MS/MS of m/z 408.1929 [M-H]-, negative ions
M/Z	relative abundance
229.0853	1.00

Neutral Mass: 409.2002
Formula: C23H27N3O4
Groups: amide, benzene ring, imidazole
Smiles: Cc1c(OC(C)C(=O)NCCCn2ccnc2)ccc2c3c(c(=O)oc12)CCCC3
Name: N-[3-(1H-imidazol-1-yl)propyl]-2-[(4-methyl-6-oxo-7,8,9,10-tetrahydro-6H-benzo[c]chromen-3-yl)oxy]propanamide
Instrument: Orbitrap ID-X
Collision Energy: 30% (normalized)
